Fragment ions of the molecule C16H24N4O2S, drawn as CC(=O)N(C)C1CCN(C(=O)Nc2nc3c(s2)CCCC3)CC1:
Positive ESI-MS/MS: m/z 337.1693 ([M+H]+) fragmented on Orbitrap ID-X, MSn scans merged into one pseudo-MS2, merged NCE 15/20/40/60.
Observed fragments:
30-100% at m/z 55.0542 [C4H7+] / 84.0808 [C5H10N+] / 157.1336 [C8H17N2O+] / 181.0432 [C8H9N2OS+].
5-30% at m/z 56.0495 [C3H6N+].
0-5% at m/z 42.0339 [C2H4N+] / 79.0543 [C6H7+] / 113.0711 [C5H9N2O+] / 153.0118 [C6H5N2OS+].
